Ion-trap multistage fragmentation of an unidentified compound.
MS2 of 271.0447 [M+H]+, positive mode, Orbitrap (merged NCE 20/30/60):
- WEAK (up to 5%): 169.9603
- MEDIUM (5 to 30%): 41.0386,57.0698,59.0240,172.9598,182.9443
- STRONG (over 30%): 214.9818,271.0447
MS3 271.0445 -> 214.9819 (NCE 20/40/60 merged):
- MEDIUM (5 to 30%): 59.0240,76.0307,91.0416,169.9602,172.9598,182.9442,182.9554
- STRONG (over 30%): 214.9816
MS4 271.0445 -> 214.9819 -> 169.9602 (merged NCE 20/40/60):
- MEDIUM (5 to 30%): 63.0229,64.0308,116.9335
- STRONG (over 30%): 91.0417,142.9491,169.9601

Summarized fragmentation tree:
C11H16BrN2O+ -(C4H8)-> C7H8BrN2O+ -(CH3NO)-> C6H5BrN+
formula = C11H15BrN2O
class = Benzene and substituted derivatives / Benzoic acids and derivatives
smiles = CCCCNNC(=O)c1ccc(Br)cc1
